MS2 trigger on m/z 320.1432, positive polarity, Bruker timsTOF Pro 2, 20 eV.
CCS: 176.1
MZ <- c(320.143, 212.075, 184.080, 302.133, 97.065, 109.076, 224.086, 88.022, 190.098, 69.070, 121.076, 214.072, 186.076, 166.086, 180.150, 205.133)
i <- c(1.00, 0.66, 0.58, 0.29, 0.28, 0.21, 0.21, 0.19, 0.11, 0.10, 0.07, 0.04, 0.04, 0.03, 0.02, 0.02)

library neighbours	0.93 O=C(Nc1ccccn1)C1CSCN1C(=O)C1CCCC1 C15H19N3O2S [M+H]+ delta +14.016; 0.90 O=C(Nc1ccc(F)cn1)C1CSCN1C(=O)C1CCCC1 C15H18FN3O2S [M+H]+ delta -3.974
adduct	[M+H]+
formula	C16H21N3O2S
fragments	302.133 C16H20N3OS+, 212.075 C10H14NO2S+, 184.080 C9H14NOS+
smiles	Cc1cccc(NC(=O)C2CSCN2C(=O)C2CCCC2)n1
